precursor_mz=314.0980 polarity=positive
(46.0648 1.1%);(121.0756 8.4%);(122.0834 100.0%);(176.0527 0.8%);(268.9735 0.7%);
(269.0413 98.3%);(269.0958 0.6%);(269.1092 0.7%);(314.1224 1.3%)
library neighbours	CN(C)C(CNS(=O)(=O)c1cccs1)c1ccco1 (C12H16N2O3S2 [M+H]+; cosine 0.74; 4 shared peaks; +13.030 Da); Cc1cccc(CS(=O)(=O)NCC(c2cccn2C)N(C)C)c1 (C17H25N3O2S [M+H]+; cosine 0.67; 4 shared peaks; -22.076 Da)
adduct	[M+H]+
formula	C13H19N3O2S2
smiles	CN(C)C(CNS(=O)(=O)c1cccs1)c1cccn1C
instrument	Orbitrap ID-X
collision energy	15% (normalized)
